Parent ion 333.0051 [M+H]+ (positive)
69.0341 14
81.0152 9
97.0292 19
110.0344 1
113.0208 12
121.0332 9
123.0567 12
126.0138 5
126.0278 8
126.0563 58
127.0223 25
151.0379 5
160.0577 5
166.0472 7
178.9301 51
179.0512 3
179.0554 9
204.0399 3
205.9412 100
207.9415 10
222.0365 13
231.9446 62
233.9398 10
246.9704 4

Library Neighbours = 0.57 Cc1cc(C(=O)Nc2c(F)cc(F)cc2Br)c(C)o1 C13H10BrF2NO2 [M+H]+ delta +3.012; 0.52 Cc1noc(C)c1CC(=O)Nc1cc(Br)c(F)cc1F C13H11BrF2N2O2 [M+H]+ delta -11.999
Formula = C12H11BrF2N2O2
Fragments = 205.9412 C6H3BrF2N+; 127.0223 C6H3F2N+; 126.0563 C6H8NO2+
Name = N1-(5-bromo-2,4-difluorophenyl)-N'1-methylcyclopropane-1,1-dicarboxamide
Smiles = CNC(=O)C1(C(=O)Nc2cc(Br)c(F)cc2F)CC1
Instrument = Bruker timsTOF Pro 2
Collision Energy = 60 eV
Ccs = 165.5
